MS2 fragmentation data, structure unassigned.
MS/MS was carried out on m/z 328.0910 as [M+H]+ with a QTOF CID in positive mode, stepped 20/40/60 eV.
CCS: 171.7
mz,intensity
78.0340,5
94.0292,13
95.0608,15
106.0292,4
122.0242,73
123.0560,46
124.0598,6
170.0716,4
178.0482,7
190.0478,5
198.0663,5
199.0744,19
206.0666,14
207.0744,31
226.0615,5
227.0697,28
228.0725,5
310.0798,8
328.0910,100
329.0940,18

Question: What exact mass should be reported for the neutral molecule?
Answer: 327.0831
Question: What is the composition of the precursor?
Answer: C14H13F3N3O3+
Question: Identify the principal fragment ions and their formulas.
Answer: 207.0744 C8H10F3N2O+, 122.0242 C6H4NO2+, 95.0608 C5H7N2+
Question: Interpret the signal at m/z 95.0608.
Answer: C5H7N2+
Question: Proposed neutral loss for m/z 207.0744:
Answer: C6H3NO2
Question: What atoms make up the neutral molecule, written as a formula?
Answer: C14H12F3N3O3
Question: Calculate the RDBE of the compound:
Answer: 9
Question: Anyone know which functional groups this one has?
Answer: amide; pyridine; trifluoromethyl
Question: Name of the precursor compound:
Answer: 2-hydroxy-N-{[2-(2,2,2-trifluoroethoxy)pyridin-4-yl]methyl}pyridine-3-carboxamide
Question: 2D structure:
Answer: O=C(NCc1ccnc(OCC(F)(F)F)c1)c1cccnc1O
